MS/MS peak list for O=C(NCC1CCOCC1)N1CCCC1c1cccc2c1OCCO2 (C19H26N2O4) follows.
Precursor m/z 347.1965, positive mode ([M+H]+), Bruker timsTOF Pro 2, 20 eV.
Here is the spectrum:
S (over 30%): m/z 163.0397; 232.0977; 347.1974
M (5 to 30%): m/z 189.0919; 206.1183; 302.1879
Collision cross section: 183.2
